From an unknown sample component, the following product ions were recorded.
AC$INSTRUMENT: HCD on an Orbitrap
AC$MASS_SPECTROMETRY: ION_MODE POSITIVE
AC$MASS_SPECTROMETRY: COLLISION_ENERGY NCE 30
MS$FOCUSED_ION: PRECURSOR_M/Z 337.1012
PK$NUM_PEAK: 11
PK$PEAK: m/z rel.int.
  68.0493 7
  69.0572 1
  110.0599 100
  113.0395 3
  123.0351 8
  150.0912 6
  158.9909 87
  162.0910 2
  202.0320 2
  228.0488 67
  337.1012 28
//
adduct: [M+H]+
neutral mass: 336.0944
precursor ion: C16H18FN2O3S+
fragments: 228.0488 C10H11FNO2S+; 158.9909 C6H4FO2S+; 150.0912 C9H12NO+; 110.0599 C6H8NO+; 68.0493 C4H6N+
formula: C16H17FN2O3S
smiles: Cc1cccc(OC2CCN(S(=O)(=O)c3ccc(F)cc3)C2)n1
